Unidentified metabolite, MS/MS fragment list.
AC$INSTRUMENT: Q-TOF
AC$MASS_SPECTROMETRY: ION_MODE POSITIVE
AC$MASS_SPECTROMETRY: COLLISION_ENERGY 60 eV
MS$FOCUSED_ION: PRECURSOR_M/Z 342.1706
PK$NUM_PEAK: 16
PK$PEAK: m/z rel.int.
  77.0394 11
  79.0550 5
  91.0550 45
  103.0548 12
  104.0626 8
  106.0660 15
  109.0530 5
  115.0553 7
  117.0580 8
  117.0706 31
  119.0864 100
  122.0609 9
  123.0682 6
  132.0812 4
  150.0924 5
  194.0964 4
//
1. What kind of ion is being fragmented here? [M+H]+
2. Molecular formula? C20H23NO4
3. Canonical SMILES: Cc1ccc(C(C)C(=O)Nc2ccc(C)c(OC(C)C(=O)O)c2)cc1
